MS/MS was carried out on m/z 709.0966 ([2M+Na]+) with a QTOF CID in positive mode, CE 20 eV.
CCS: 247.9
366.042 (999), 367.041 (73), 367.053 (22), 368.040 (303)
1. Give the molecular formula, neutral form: C14H12ClF2N3O3
2. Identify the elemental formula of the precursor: C28H24Cl2F4N6NaO6+
3. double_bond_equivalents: 9
